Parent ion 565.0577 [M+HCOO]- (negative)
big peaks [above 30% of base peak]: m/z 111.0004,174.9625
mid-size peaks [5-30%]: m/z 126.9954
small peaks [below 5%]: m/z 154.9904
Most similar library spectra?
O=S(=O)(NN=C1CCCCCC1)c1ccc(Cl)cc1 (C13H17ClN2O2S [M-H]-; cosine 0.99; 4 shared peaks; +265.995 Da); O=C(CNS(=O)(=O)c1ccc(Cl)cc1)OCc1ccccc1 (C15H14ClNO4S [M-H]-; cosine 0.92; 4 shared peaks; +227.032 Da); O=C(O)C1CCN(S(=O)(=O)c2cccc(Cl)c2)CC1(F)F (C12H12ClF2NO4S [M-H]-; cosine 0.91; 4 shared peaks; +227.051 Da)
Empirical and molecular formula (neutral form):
C20H17ClF4N4O4S
Q: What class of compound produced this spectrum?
Azoles / Oxadiazoles
Annotated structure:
NC(=O)C(CCC(F)(F)F)N(Cc1ccc(-c2ncon2)cc1F)S(=O)(=O)c1ccc(Cl)cc1
Best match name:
Avagacestat
Instrument:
Orbitrap ID-X
CE:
NCE 60%
